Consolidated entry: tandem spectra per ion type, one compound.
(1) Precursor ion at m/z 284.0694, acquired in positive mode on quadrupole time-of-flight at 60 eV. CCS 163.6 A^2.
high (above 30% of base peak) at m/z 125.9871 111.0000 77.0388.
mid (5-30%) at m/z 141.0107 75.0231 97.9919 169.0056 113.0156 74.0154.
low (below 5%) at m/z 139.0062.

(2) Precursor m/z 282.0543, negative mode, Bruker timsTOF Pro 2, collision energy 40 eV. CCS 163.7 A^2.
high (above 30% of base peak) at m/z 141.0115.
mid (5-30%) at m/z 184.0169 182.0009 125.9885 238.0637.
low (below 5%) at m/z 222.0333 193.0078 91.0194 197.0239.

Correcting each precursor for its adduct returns 283.0621 from 284.0694 as [M+H]+, 283.0616 from 282.0543 as [M-H]-.
From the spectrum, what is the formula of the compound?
C13H14ClNO4
Write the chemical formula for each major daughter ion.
from the [M-H]- precursor, 238.0637 C12H13ClNO2-, 184.0169 C8H7ClNO2-, 182.0009 C8H5ClNO2-, 141.0115 C7H6ClO-, 125.9885 C6H3ClO-
In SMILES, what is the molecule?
COc1cc(C(=O)N2CCC(C(=O)O)C2)ccc1Cl
